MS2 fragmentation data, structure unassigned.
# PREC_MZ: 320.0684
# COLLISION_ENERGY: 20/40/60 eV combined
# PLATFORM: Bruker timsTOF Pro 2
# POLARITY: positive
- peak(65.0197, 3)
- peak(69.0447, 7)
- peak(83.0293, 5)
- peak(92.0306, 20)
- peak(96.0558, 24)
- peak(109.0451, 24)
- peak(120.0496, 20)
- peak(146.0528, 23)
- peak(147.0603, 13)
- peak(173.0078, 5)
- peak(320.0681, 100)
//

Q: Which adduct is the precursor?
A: [M+H]+
Q: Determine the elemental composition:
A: C12H12F3N3O2S
Q: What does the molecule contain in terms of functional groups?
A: aniline nitrogen; sulfonamide; benzene ring; pyrazole; aryl fluoride
Q: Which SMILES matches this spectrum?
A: Cc1cc(F)ccc1S(=O)(=O)Nc1cnn(CC(F)F)c1
